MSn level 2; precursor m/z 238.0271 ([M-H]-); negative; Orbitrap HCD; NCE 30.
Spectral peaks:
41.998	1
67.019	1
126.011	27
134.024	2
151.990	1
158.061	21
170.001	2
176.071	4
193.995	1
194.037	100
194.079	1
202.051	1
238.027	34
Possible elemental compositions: C10H10NO4P (-1.5 ppm), C11H10ClNO3 (-2.3 ppm), C5H10F4NO3P (+3.9 ppm); 10 CHNOPSFCl formulas within 5 ppm. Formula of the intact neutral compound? C11H10ClNO3. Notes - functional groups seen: carboxylic acid; amide; benzene ring; aryl chloride. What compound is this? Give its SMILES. O=C(O)c1ccc(NC(=O)C2CC2)cc1Cl.
